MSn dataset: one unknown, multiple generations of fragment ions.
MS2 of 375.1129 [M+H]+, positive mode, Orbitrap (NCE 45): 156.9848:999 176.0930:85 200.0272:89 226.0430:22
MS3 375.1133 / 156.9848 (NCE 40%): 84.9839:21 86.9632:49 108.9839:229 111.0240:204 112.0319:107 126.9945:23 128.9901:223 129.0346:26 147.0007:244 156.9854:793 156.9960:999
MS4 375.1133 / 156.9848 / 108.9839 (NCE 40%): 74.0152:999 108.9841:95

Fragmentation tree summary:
C17H17ClFN6O+, minus C10H14N6 gives C7H3ClFO+, minus CHFO gives C6H2Cl+
Assigned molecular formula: C17H16ClFN6O. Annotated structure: Cn1cnc2c(N3CCN(C(=O)c4ccc(Cl)cc4F)CC3)ncnc21.
